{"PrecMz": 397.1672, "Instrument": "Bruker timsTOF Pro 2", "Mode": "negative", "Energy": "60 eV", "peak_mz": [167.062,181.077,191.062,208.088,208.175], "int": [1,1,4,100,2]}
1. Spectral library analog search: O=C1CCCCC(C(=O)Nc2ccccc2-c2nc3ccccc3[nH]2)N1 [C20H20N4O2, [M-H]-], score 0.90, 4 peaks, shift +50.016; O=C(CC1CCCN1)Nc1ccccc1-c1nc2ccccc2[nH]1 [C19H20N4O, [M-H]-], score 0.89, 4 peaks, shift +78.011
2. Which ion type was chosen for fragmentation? [M-H]-
3. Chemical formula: C24H22N4O2
4. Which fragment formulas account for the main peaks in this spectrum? 208.088 C13H10N3-, 191.062 C13H7N2-
5. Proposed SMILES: O=C(CCCNC(=O)c1ccccc1)Nc1ccccc1-c1nc2ccccc2[nH]1
6. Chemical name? N-[2-(1H-1,3-benzodiazol-2-yl)phenyl]-4-(phenylformamido)butanamide
